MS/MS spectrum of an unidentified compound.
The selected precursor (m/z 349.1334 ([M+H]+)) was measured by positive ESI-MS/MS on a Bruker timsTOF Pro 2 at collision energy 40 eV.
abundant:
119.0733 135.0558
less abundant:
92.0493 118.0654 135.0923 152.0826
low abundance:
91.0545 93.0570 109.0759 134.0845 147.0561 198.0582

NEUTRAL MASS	348.1256
FORMULA	C16H20N4O3S
RDBE	9
GROUPS	aniline nitrogen; sulfonamide; urea; benzene ring; pyridine
SMILES	CC(NC(=O)NCc1cccnc1)c1ccccc1NS(C)(=O)=O
